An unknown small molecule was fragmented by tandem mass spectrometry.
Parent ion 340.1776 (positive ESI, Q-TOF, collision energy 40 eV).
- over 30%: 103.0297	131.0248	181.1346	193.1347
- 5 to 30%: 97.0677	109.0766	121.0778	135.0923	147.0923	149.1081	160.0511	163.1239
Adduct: [M+H]+
Formula: C18H21N5O2
Groups: amide, nitrile, pyridine, pyrazole
Smiles: CCn1nccc1C1OCCCC1CNC(=O)c1cc(C#N)ccn1
